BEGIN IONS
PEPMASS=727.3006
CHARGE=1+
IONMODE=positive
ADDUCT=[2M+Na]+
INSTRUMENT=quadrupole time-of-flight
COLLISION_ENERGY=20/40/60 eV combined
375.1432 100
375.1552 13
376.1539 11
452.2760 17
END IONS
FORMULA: C18H25ClN2O3
SMILES: CC(NC(=O)CN1CCOC2(CCOCC2)C1)c1ccc(Cl)cc1
